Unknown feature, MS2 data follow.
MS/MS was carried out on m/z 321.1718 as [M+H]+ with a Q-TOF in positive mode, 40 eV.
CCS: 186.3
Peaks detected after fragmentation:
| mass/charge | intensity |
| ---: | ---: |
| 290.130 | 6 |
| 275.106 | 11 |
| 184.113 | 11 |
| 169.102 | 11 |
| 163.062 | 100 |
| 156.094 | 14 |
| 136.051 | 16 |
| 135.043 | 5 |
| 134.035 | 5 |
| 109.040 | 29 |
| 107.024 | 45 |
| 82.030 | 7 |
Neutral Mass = 320.1637
Precursor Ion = C19H21N4O+
Fragments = 163.062 C7H7N4O+, 156.094 C12H12+, 136.051 C6H6N3O+
Formula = C19H20N4O
Rdbe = 12
Groups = benzene ring; pyrimidine
Smiles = Cc1cc(C)cc(C2=CCN(c3ncnc4onc(C)c34)CC2)c1
